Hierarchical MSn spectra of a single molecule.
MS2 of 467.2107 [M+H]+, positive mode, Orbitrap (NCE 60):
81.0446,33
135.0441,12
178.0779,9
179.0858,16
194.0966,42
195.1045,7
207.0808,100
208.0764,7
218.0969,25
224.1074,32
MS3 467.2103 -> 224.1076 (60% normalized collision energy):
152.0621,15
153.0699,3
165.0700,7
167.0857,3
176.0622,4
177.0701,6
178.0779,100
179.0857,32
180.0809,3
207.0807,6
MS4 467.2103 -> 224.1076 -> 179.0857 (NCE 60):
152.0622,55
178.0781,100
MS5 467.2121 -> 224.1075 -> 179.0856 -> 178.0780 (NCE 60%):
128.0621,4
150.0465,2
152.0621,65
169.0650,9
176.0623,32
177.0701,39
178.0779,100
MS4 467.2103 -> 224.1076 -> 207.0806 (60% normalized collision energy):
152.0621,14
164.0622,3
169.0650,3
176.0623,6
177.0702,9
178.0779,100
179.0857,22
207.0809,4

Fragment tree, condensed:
C25H31N4O3S+ -(C10H17N3O2S)-> C15H14NO+ -(CH3NO)-> C14H11+ -(H)-> C14H10+
C25H31N4O3S+ -(C10H17N3O2S)-> C15H14NO+ -(H3N)-> C15H11O+
formula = C25H30N4O3S
smiles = COC(=O)C(CCSC)NC(=O)c1ccc(CNCc2cnc[nH]2)cc1-c1ccccc1C
